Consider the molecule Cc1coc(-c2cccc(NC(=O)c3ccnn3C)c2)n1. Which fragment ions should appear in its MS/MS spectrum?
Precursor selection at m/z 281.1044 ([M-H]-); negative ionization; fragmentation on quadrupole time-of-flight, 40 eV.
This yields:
81.046:100 "C4H5N2-";117.048:3;118.030:4 "C7H4NO-";143.023:3;158.025:92;199.051:7;281.108:2 "C15H13N4O2-"
CCS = 171.2
